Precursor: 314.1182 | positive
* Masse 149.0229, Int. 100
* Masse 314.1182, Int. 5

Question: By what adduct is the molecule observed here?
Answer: [M+H]+
Question: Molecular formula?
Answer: C18H16FNO3
Question: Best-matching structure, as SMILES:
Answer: C1CC1(CNC(=O)c1ccc2c(c1)OCO2)c1ccc(F)cc1
Question: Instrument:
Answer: Orbitrap ID-X
Question: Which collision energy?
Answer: NCE 20
